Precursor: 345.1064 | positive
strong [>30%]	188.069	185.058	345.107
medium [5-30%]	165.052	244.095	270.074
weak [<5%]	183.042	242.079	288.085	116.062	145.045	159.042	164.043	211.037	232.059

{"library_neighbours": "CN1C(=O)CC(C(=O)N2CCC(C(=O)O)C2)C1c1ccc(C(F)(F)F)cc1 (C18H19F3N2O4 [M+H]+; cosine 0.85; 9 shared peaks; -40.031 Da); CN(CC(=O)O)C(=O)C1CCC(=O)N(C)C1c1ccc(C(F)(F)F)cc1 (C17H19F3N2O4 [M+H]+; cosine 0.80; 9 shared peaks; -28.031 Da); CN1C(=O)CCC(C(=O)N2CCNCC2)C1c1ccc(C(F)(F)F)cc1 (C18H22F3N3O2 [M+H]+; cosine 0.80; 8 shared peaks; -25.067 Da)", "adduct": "[M+H]+", "neutral_mass": "344.0984", "candidate_formulas": "C12H16F4N2O5 (-1.2 ppm), C15H15F3N2O4 (+2.1 ppm), C12H19ClF6O2 (+3.9 ppm); 95 CHNOPSFCl formulas within 10 ppm", "formula": "C15H15F3N2O4", "smiles": "CN1C(=O)CC(C(=O)NCC(=O)O)C1c1ccc(C(F)(F)F)cc1", "instrument": "Bruker timsTOF Pro 2", "collision_energy": "20/40/60 eV combined", "ccs": "179.0"}
